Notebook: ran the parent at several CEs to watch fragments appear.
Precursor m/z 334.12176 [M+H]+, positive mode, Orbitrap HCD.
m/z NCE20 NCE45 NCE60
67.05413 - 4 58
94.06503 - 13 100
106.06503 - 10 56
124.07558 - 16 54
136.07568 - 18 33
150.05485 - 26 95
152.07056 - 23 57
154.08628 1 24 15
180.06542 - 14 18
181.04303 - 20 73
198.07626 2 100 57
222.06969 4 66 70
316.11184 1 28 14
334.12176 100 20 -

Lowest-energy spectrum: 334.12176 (C16H20N3O3S+) on top. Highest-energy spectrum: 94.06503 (C6H8N+) on top.
- Assigned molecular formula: C16H19N3O3S
- Which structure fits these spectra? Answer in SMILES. n1c(C(=O)Nc2nc3c(s2)CCCC3)coc1C1CCOCC1
